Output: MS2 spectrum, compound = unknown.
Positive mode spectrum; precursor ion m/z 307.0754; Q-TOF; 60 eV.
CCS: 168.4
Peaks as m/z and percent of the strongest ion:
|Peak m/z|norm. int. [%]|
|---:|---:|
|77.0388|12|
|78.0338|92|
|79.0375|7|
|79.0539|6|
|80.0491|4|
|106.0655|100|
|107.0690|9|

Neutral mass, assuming [M+H]+: 307.0754 - 1.0073 = 306.0681 Da.
formula_candidates=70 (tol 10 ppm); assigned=C14H14N2O4S; error=+2.3 ppm; rdbe=9
With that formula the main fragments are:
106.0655 C7H8N+, loss of C7H7NO4S
80.0491 C5H6N+, loss of C9H9NO4S
79.0539 C6H7+, loss of C8H8N2O4S
78.0338 C5H4N+, loss of C9H11NO4S
77.0388 C6H5+, loss of C8H10N2O4S; phenyl
Product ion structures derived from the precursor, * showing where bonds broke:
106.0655 *C(C)c1ccccn1
80.0491 *c1ccccn1
79.0539 *c1cccc(*)c1
78.0338 *c1ccccn1
Identification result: 3-{[1-(pyridin-2-yl)ethyl]sulfamoyl}benzoic acid (C14H14N2O4S) with SMILES CC(NS(=O)(=O)c1cccc(C(=O)O)c1)c1ccccn1.
